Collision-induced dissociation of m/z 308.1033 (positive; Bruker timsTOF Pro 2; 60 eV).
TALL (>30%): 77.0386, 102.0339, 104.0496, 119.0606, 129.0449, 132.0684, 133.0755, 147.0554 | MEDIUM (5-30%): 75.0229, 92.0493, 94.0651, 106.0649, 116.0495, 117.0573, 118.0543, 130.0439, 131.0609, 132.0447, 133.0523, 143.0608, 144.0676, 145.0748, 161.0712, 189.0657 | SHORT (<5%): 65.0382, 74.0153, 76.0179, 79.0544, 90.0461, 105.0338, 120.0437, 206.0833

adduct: [M+H]+
formula: C17H13N3O3
fragments: 147.0554 C8H7N2O+, 129.0449 C8H5N2+, 119.0606 C7H7N2+, 102.0339 C7H4N+, 77.0386 C6H5+
smiles: N#Cc1ccccc1OCC(=O)N1CC(=O)Nc2ccccc21
name: 2-[2-oxo-2-(3-oxo-1,2,3,4-tetrahydroquinoxalin-1-yl)ethoxy]benzonitrile
